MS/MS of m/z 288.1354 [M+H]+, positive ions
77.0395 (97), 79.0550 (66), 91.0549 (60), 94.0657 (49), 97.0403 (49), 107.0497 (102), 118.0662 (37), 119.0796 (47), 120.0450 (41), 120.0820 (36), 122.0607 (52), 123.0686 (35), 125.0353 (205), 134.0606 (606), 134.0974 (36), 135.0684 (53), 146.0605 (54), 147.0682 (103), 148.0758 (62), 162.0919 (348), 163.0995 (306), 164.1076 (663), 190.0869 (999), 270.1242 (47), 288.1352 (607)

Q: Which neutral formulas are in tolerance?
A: C8H17N9OS (+1.6 ppm), C14H22ClNO3 (-2.4 ppm), C15H17N3O3 (+3.9 ppm), C10H23F2N3S2 (-7.0 ppm), C10H15F2N7O (-8.7 ppm); 27 CHNOPSFCl formulas within 10 ppm
Q: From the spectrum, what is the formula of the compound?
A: C15H17N3O3
Q: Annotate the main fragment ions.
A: 190.0869 C11H12NO2+, 164.1076 C10H14NO+, 163.0995 C10H13NO+, 162.0919 C10H12NO+, 147.0682 C9H9NO+, 134.0606 C8H8NO+, 125.0353 C5H5N2O2+, 107.0497 C7H7O+
Q: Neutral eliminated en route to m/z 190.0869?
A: C4H6N2O
Q: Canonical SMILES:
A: Cc1ccc2c(c1)N(C(=O)Cc1nnc(C)o1)CC(C)O2
Q: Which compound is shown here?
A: 1-(2,6-dimethyl-3,4-dihydro-2H-1,4-benzoxazin-4-yl)-2-(5-methyl-1,3,4-oxadiazol-2-yl)ethan-1-one
Q: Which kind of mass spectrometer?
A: Bruker timsTOF Pro 2
Q: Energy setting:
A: 20/40/60 eV combined
